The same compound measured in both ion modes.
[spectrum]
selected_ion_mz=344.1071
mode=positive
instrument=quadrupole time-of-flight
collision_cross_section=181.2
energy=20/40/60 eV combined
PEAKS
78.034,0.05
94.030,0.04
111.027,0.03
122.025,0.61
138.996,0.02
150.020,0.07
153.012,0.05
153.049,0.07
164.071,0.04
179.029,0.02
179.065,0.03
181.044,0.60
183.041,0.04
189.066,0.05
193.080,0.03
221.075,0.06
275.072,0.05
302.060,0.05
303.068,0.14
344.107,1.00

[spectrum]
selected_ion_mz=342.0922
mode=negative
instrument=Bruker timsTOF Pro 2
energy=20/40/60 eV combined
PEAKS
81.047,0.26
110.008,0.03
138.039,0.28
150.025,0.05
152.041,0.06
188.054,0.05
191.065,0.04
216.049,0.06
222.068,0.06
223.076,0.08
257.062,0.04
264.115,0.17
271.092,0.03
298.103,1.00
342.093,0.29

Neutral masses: 343.0998 from 344.1071 as [M+H]+; 343.0995 from 342.0922 as [M-H]-.
Top-ranked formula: C17H17N3O3S. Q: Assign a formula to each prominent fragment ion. from the [M-H]- precursor, 298.103 C16H16N3OS-, 191.065 C10H11N2S-, 152.041 C7H8N2S-, 138.039 C7H8NS-, 110.008 C5H4NS-. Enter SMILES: C=CCN(C(=O)c1ccc(C(=O)O)cn1)c1nc2c(s1)CCCC2.
